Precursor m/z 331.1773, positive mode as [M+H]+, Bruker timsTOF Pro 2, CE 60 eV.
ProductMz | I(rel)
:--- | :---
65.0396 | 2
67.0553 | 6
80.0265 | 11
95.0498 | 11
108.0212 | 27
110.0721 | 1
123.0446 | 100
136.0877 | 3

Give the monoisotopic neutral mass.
330.1692
Possible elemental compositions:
C12H25F3N4OS (-0.3 ppm), C17H22N4O3 (+2.5 ppm), C17H30O2S2 (+3.9 ppm), C9H27ClN8OS (-5.1 ppm), C12H28F2N4S2 (-7.0 ppm); 39 CHNOPSFCl formulas within 10 ppm
Molecular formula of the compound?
C17H22N4O3
Give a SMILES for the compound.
CCc1occc1C(=O)N1CC(OC)CC1c1nc(C2CC2)n[nH]1
Give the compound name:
3-cyclopropyl-5-[(2S,4R)-1-(2-ethylfuran-3-carbonyl)-4-methoxypyrrolidin-2-yl]-1H-1,2,4-triazole
